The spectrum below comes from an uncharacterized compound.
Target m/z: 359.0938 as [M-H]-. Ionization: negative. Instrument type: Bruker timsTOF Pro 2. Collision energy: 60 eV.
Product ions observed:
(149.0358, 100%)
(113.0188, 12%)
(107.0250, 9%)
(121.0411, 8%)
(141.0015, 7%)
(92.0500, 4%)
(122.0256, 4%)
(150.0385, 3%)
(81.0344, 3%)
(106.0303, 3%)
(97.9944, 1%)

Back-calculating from [M-H]-, 359.0938 + 1.0073 yields a neutral mass of 360.1011 Da.
Mass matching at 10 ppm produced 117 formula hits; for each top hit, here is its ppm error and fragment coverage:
C15H16N6O3S +1.7 ppm, 100%
C10H11F3N10O2 -2.2 ppm, 100%
C12H14F6N4O2 -2.8 ppm, 100%
Fragment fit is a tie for C15H16N6O3S and C10H11F3N10O2. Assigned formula C15H16N6O3S (+1.7 ppm, RDBE 11).
Fragment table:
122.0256 C6H4NO2-, loss of C9H11N5OS
113.0188 C4H5N2S-, loss of C11H10N4O3
Product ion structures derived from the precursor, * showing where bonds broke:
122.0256 *NC(=O)c1ccoc1C
113.0188 *Cc1csc(N*)n1
The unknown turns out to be 2-methyl-N-[4-({[2-(1H-1,2,3-triazol-1-yl)ethyl]carbamoyl}methyl)-1,3-thiazol-2-yl]furan-3-carboxamide; its formula is C15H16N6O3S and its SMILES is Cc1occc1C(=O)Nc1nc(CC(=O)NCCn2ccnn2)cs1.
